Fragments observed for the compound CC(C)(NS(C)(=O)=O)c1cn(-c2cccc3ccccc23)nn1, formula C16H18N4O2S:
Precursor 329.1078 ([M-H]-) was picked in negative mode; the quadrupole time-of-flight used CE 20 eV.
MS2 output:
**Strong (above 30% of base peak)** 166.0665
**Medium (5-30%)** 93.9969 [CH4NO2S-] / 194.0724 [C12H8N3-]
Ion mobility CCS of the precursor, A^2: 180.5
